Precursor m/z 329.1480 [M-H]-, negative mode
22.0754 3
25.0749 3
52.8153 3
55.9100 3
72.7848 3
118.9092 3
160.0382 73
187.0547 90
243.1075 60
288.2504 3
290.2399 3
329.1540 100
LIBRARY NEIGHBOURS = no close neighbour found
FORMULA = C16H21F3N2O2
SMILES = CC(C)(O)C(=O)NC1CCN(c2cccc(C(F)(F)F)c2)CC1
INSTRUMENT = Bruker timsTOF Pro 2
COLLISION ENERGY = stepped 20/40/60 eV
CCS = 200.7
